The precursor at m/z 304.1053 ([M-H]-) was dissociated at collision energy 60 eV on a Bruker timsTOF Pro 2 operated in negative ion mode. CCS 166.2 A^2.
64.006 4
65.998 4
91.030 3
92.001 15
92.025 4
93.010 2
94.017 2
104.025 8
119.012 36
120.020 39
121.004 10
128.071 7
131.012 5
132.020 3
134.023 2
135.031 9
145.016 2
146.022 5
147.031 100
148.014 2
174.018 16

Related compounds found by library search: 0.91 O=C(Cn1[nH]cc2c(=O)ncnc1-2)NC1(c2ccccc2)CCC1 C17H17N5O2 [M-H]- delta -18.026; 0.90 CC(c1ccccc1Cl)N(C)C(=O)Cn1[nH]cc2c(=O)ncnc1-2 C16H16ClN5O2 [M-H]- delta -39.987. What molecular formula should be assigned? C13H15N5O4. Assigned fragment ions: 147.031 C6H3N4O-; 120.020 C5H2N3O-; 119.012 C7H3O2-. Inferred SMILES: CC1CCC(C(=O)O)N1C(=O)Cn1[nH]cc2c(=O)ncnc1-2.
